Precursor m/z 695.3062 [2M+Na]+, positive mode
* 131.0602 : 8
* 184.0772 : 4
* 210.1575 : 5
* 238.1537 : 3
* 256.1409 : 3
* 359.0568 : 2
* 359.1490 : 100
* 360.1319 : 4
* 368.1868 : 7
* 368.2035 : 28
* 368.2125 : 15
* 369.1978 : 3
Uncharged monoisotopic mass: 336.1586
Assigned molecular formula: C19H20N4O2
Q: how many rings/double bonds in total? 12
What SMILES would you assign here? COc1ccc(C)c2c1N(C(=O)c1ccc3nnc(C)n3c1)CCC2
Which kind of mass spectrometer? Bruker timsTOF Pro 2
Energy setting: 20/40/60 eV combined
Collision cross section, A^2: 284.5
